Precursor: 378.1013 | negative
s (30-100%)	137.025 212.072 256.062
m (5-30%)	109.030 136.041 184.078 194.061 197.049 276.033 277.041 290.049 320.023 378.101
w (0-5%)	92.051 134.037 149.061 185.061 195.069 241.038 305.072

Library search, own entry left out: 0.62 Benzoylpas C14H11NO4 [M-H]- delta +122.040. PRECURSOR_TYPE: [M-H]-. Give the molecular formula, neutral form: C18H21NO6S. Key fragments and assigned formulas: 320.023 C14H10NO6S-, 277.041 C13H11NO4S-, 276.033 C13H10NO4S-. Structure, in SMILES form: CCOc1cc(S(=O)(=O)Nc2cccc(C(=O)O)c2)c(OCC)cc1C. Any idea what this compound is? 3-(2,5-diethoxy-4-methylbenzenesulfonamido)benzoic acid. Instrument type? Bruker timsTOF Pro 2. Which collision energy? 40 eV. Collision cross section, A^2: 187.7.
